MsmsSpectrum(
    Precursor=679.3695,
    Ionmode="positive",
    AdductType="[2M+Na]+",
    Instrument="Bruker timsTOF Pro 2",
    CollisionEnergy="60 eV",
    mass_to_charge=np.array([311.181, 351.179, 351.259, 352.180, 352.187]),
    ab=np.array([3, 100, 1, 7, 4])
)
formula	C18H24N4O2
precursor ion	C36H48N8NaO4+
